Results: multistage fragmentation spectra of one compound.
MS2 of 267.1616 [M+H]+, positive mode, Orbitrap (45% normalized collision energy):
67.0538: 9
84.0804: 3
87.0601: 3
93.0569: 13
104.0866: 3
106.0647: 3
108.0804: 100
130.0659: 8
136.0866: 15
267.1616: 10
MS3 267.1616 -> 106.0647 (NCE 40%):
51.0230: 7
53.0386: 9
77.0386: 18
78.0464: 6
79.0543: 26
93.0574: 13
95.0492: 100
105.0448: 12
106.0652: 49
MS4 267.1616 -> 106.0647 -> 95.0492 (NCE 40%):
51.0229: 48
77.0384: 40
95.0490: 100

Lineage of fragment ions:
C13H20FN4O+ -(C6H12FN3O)-> C7H8N+
formula	C13H19FN4O
smiles	Cn1nnc2c1CC(C(=O)N1CCCC1CF)CC2
